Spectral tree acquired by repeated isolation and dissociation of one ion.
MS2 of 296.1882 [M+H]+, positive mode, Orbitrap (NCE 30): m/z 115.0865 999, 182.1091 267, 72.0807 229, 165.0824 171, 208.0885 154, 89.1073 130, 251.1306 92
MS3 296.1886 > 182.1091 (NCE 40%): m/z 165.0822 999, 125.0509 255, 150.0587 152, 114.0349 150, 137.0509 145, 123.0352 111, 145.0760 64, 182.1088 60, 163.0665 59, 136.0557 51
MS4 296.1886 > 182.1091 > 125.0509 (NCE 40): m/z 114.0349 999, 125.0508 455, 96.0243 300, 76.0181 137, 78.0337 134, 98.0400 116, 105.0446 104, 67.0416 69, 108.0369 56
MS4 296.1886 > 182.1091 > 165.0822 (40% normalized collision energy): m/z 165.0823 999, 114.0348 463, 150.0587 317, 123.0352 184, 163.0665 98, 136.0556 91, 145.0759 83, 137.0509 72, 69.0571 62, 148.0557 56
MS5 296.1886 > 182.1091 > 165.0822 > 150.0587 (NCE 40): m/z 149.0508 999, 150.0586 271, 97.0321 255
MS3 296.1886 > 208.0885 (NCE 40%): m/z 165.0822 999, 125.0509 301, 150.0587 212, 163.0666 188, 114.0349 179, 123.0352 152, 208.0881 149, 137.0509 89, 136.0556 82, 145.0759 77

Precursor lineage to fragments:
C14H23FN5O+ -(C5H10N2O)-> C9H13FN3+ -(C3H7N)-> C6H6FN2+
C14H23FN5O+ -(C5H10N2O)-> C9H13FN3+ -(H3N)-> C9H10FN2+ -(CH3)-> C8H7FN2+
C14H23FN5O+ -(C4H12N2)-> C10H11FN3O+
{"formula": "C14H22FN5O", "smiles": "C1C(NC(=O)NCCN(C)C)CCN1c1ncccc1F"}
